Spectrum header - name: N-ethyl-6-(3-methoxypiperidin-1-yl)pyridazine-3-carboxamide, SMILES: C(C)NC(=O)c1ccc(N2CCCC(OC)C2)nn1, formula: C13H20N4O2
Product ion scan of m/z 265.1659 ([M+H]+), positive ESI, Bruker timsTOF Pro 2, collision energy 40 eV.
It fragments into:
107.0606 (125), 117.0452 (173, C7H5N2+), 134.0719 (278, C7H8N3+), 162.1034 (170, C9H12N3+), 179.0937 (251, C8H11N4O+), 205.1094 (999, C10H13N4O+), 233.1405 (425, C12H17N4O+)
